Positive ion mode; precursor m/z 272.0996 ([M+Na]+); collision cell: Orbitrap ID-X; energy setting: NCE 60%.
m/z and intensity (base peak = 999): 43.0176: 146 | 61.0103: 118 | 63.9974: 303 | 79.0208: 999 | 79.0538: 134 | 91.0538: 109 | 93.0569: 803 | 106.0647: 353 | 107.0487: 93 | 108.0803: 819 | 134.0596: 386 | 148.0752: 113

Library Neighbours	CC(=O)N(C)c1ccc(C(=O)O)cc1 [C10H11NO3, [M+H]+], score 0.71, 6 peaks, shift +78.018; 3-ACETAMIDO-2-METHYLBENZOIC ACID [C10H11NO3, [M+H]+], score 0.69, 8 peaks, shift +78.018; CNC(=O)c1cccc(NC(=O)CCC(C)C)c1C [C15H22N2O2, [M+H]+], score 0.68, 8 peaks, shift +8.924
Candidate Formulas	C7H16ClN7O (-0.4 ppm), C10H17F2N3S (-3.0 ppm), C12H18ClF2N (+3.2 ppm), C12H15N3O3 (-3.9 ppm); 5 CHNOPSFCl formulas within 5 ppm
Formula	C12H15N3O3
Precursor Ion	C12H15N3NaO3+
Smiles	Cc1cc(=O)n(CCC(=O)O)c2nn(C)c(C)c12
